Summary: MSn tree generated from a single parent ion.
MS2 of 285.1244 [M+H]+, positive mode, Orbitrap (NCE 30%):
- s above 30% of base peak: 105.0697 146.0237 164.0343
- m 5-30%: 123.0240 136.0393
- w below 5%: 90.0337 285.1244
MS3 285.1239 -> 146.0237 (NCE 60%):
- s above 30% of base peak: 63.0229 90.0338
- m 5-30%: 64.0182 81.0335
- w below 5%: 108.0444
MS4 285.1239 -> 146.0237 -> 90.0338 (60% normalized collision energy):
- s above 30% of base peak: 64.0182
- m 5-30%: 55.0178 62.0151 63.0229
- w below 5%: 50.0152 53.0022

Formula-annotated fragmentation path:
C16H17N2O3+ -(C8H13NO)-> C8H4NO2+ -(C2O2)-> C6H4N+
formula: C16H16N2O3
class: Benzoic acids and derivatives
smiles: O=C(NO)c1cccc(C(=O)NCCc2ccccc2)c1
